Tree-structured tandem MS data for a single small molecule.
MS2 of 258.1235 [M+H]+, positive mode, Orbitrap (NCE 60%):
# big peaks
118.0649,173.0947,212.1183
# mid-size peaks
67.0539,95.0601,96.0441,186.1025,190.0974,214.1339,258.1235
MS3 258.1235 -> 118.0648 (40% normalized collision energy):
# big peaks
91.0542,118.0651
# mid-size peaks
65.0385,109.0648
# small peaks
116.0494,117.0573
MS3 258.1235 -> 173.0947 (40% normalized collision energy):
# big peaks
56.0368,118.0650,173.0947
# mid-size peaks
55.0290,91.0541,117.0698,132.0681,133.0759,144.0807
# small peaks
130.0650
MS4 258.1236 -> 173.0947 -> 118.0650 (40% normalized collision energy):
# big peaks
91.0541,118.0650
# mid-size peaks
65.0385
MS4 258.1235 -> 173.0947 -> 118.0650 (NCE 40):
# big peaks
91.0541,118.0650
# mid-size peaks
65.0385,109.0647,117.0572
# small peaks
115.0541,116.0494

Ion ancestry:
C14H16N3O2+ -(C4H5O2)-> C10H11N3+
{"formula": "C14H15N3O2", "smiles": "Cc1cccc(-c2nnc3n2CC(C(=O)O)CC3)c1"}
